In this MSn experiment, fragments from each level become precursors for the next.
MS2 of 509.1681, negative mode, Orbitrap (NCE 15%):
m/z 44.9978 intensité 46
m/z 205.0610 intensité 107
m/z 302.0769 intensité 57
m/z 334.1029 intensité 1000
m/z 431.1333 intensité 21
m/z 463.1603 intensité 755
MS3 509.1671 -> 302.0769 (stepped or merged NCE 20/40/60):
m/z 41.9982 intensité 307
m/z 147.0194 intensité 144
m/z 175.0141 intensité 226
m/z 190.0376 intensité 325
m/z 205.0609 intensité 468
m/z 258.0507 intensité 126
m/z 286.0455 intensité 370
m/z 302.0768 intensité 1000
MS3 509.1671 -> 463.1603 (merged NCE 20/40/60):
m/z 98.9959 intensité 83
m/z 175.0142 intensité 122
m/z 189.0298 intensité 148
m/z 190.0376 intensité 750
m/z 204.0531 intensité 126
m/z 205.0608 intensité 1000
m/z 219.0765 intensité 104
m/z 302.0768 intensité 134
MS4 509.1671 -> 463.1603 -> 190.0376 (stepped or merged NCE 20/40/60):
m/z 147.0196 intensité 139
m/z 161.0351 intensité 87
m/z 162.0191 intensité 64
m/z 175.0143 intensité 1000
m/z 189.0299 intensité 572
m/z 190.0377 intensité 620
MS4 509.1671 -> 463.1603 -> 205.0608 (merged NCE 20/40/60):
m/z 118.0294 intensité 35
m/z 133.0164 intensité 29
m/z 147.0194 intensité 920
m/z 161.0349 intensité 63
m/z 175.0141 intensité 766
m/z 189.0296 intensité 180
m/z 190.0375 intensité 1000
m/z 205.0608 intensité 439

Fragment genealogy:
C25H25N4O8- -(C11H13NO3)-> C14H12N3O5-
C25H25N4O8- -(CH2O2)-> C24H23N4O6- -(C15H17N2O3)-> C9H6N2O3-
C25H25N4O8- -(CH2O2)-> C24H23N4O6- -(C14H14N2O3)-> C10H9N2O3-
Q: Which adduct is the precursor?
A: [M+HCOO]-
Q: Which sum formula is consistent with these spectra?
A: C24H24N4O6
Q: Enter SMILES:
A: COC(=O)C(Cc1c[nH]c2ccccc12)NC(=O)Cn1cnc2cc(OC)c(OC)cc2c1=O
